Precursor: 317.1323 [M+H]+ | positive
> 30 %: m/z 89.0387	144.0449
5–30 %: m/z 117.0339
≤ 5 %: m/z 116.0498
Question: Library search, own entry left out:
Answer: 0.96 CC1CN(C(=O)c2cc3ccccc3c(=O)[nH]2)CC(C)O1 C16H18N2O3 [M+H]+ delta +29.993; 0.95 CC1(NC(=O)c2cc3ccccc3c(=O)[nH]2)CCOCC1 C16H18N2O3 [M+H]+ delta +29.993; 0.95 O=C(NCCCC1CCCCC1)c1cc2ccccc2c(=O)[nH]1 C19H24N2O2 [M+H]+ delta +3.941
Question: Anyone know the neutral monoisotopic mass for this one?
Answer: 316.1245
Question: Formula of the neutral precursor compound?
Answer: C17H20N2O2S
Question: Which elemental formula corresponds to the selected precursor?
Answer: C17H21N2O2S+
Question: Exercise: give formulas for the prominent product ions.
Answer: 144.0449 C9H6NO+
Question: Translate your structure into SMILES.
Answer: CC(C)C1CN(C(=O)c2cc3ccccc3c(=O)[nH]2)CCS1
Question: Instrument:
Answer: Bruker timsTOF Pro 2
Question: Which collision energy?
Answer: 60 eV
Question: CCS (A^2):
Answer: 173.4
